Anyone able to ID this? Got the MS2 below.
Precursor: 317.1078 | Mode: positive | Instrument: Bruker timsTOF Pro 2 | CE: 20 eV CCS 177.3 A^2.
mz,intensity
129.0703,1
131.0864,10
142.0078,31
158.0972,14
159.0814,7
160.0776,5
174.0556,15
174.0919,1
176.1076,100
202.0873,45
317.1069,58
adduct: [M+H]+
formula: C15H16N4O2S
smiles: c1(C)nnc(NC(=O)N2CCC3(C2)OCc2ccccc23)s1
